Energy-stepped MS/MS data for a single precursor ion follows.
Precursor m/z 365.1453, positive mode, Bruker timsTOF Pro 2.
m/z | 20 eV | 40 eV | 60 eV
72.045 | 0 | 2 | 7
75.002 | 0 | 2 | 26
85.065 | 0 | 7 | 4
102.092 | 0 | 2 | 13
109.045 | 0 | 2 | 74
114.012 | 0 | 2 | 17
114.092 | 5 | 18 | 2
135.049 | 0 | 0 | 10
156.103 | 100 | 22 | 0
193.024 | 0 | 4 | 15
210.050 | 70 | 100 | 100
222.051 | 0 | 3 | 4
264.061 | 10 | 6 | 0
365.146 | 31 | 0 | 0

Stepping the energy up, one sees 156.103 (C8H14NO2+) lose its lead to 210.050 (C9H9FN3S+).
Note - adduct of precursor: [M+H]+
Formula: C17H21FN4O2S
Putative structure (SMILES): CC(C)(C)C(=O)NCCC(=O)Nc1nnc(Cc2cccc(F)c2)s1
